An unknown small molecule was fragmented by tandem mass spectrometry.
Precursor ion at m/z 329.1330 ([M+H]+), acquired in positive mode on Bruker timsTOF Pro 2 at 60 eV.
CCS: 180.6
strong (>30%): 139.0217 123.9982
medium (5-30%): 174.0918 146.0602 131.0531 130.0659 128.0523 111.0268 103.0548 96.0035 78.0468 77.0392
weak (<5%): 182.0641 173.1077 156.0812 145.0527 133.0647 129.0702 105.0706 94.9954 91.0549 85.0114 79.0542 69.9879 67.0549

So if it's [M+H]+, the molecule itself is 329.1330 - 1.0073 = 328.1257 Da.
10 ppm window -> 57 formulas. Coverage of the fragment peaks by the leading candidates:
C15H21FN2O3S +0.1 ppm, 96%
C18H20N2O2S +3.6 ppm, 96%
C15H24N2O2S2 -6.7 ppm, 96%
Product-ion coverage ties C18H20N2O2S with C15H24N2O2S2; formula assigned as C18H20N2O2S (+3.6 ppm, RDBE 10).
Annotated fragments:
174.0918 C11H12NO+, loss of C7H9NOS
139.0217 C7H7OS+, loss of C11H14N2O
130.0659 C9H8N+, loss of C9H13NO2S
123.9982 C6H4OS+, loss of C12H17N2O
111.0268 C6H7S+, loss of C12H14N2O2
96.0035 C5H4S+, loss of C13H17N2O2
77.0392 C6H5+, loss of C12H16N2O2S; phenyl
Substructure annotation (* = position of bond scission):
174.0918 *CCN1CCc2ccccc2C1=O
139.0217 *C(=O)c1ccc(CC)s1
123.9982 *Cc1ccc(C(*)=O)s1
111.0268 *c1ccc(CC)s1
Compound: 5-ethyl-N-[2-(1-oxo-1,2,3,4-tetrahydroisoquinolin-2-yl)ethyl]thiophene-2-carboxamide. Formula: C18H20N2O2S. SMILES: CCc1ccc(C(=O)NCCN2CCc3ccccc3C2=O)s1.
